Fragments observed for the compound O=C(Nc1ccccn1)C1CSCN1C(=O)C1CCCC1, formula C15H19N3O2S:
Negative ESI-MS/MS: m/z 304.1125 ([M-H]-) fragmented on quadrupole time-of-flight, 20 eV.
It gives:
dominant (above 30% of base peak): [93.0452, 162.0659, 179.0262, 179.0296, 208.0553, 258.1254, 304.1105]
intermediate (5-30%): [164.0703]
Collision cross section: 173.2
